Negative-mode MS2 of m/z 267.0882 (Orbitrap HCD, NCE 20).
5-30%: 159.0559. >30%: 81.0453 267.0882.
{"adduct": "[M-H]-", "formula": "C14H12N4O2", "precursor_ion": "C14H11N4O2-", "fragments": "159.0559 C9H7N2O-, 81.0453 C4H5N2-", "smiles": "Cc1[nH]ncc1C(=O)Nc1cccc(-c2cnco2)c1"}
